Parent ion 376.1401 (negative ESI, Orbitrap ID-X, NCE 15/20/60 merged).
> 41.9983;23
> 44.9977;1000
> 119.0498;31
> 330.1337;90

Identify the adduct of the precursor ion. [M+HCOO]-
Candidate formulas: C18H21NO5 (-0.2 ppm), C9H23F2N7S2 (-1.6 ppm), C11H21N7O3S (-2.3 ppm), C8H23Cl2N9O (+4.9 ppm); 22 CHNOPSFCl formulas within 5 ppm
Molecular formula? C18H21NO5
Is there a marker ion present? 41.9983 = cyanate
RDB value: 9
Top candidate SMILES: c1cccc(C(=O)C23CC4CN(C(=O)OCC)CC(C2)C4(O)O3)c1
